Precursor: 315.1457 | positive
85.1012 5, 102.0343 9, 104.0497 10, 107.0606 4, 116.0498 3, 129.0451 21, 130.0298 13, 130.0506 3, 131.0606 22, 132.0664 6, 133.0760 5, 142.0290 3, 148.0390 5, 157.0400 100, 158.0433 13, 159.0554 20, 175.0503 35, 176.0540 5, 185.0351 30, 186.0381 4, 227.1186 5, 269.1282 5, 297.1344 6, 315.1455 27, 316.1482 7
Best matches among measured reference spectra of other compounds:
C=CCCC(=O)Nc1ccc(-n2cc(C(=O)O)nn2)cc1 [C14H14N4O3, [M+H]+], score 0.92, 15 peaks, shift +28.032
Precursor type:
[M+H]+
From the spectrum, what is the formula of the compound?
C16H18N4O3
Calc. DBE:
10
Which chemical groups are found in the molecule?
carboxylic acid; amide; benzene ring
Report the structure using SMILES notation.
CC(CC(=O)Nc1ccc(-n2cc(C(=O)O)nn2)cc1)C1CC1
Library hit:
1-[4-(3-cyclopropylbutanamido)phenyl]-1H-1,2,3-triazole-4-carboxylic acid
Which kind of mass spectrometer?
Bruker timsTOF Pro 2
Energy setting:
20/40/60 eV combined
CCS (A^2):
187.6
